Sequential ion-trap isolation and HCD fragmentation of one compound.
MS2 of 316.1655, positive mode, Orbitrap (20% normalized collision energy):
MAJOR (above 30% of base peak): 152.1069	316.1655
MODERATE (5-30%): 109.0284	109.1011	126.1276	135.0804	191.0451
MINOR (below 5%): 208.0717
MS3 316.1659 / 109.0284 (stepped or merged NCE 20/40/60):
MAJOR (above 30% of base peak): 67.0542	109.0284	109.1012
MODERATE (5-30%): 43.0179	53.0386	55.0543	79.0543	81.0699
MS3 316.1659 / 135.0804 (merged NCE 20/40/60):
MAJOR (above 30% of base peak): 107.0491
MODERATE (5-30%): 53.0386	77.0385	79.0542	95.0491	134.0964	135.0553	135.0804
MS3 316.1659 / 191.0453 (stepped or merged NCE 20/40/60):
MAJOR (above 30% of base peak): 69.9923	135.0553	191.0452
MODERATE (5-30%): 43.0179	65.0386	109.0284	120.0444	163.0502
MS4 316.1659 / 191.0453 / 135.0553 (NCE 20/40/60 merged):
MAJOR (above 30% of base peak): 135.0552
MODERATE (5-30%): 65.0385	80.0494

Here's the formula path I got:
C17H22N3O3+, minus C8H11N3O2 gives C9H11O+
C17H22N3O3+, minus C8H15N gives C9H7N2O3+, minus C2O2 gives C7H7N2O+
{"adduct": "[M+H]+", "formula": "C17H21N3O3", "smiles": "Cc1occc1-c1cc(NC(=O)N2CC3CCCCC3C2)no1"}
